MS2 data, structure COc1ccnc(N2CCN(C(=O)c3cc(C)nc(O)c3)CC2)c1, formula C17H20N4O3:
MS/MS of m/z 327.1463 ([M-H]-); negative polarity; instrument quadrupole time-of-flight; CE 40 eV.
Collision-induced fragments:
108.0453	100
135.0559	76
177.0661	62
161.0725	28
149.0717	18
133.0408	15
327.1490	10
199.0505	9
122.0594	8
94.0292	8
176.0847	8
258.0903	8
